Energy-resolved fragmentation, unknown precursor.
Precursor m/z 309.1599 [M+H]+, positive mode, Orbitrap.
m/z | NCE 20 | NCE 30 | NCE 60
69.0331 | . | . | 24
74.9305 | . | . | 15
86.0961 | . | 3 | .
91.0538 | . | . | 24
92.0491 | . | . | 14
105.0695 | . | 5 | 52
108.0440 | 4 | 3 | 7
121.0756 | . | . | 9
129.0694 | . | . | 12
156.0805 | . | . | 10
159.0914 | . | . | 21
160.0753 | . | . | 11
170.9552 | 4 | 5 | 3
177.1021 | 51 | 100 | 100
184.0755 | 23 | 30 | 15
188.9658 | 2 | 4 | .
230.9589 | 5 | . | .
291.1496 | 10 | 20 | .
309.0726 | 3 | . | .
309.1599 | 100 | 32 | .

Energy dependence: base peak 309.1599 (C19H21N2O2+) at low CE -> 177.1021 (C10H13N2O+) at high CE.
Question: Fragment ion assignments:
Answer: 291.1496 C19H19N2O+; 184.0755 C12H10NO+; 177.1021 C10H13N2O+; 160.0753 C10H10NO+; 159.0914 C10H11N2+; 105.0695 C8H9+; 92.0491 C6H6N+; 91.0538 C7H7+
Question: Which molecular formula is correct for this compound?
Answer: C19H20N2O2
Question: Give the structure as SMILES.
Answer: C(=O)(CCc1ccccc1)Nc1cccc(N2CCCC2=O)c1
